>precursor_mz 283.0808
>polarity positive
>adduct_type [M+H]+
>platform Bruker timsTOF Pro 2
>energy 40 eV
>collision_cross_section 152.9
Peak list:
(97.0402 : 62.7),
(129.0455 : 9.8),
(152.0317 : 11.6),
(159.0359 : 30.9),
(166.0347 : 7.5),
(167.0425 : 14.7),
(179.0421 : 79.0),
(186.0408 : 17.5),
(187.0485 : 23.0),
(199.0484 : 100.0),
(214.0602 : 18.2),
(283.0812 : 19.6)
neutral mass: 282.0728
precursor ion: C12H10F3N4O+
fragments: 199.0484 C9H6F3N2+; 187.0485 C8H6F3N2+; 186.0408 C8H5F3N2+; 97.0402 C4H5N2O+
formula: C12H9F3N4O
rdbe: 9
groups: benzene ring; imidazole; trifluoromethyl
smiles: c1cccc2nc(C(F)(F)F)n(Cc3noc(C)n3)c12
